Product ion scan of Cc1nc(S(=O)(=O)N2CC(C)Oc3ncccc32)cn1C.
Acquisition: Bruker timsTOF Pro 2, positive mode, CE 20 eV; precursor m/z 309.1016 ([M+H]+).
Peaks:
97.0767 5; 143.0278 13; 145.0434 4; 149.0713 9; 150.0790 63; 161.0383 12; 245.1405 7; 309.1023 100
CCS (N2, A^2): 168.0
